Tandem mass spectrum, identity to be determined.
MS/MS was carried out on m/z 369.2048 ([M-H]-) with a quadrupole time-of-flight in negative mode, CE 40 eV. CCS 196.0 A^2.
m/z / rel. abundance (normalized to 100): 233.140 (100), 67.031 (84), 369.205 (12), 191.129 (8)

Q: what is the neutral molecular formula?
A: C19H26N6O2
Q: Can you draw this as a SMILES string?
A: n1(CCCC(=O)Nc2cccc(CN3CCN(C(C)=O)CC3)n2)cccn1
